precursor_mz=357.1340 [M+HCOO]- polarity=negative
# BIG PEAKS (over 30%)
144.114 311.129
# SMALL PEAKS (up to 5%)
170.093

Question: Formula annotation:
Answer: C14H21ClN4O2
Question: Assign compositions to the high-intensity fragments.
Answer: 311.129 C14H20ClN4O2-; 170.093 C7H12N3O2-; 144.114 C6H14N3O-
Question: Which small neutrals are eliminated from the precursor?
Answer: CH2O2 (formic acid from the adduct) to 311.129
Question: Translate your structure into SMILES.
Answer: CC(C)(N)CNC(=O)CNC(=O)NCc1ccc(Cl)cc1
Question: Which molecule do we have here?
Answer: N-(2-amino-2-methylpropyl)-2-({[(4-chlorophenyl)methyl]carbamoyl}amino)acetamide
Question: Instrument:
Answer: Bruker timsTOF Pro 2
Question: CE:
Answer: 20 eV
Question: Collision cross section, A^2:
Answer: 184.8
